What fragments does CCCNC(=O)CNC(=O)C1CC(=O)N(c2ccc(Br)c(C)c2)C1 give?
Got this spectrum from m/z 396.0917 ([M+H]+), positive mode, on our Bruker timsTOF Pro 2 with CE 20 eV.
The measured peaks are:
199.108 : 1000
197.992 : 883
396.091 : 535
309.024 : 330
337.019 : 178
140.034 : 160
